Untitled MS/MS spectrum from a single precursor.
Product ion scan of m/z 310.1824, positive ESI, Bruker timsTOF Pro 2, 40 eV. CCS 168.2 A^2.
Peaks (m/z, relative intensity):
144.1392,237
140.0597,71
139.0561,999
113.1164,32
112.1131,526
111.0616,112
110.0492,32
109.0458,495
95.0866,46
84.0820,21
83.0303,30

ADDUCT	[M+H]+
NEUTRAL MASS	309.1740
PRECURSOR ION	C17H25FNO3+
DIAGNOSTIC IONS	109.0458 = fluorobenzyl
FORMULA	C17H24FNO3
RDBE	6
NAME	2-(5-fluoro-2-methoxyphenyl)-1-[3-(methoxymethyl)azepan-1-yl]ethan-1-one
SMILES	COCC1CCCCN(C(=O)Cc2cc(F)ccc2OC)C1
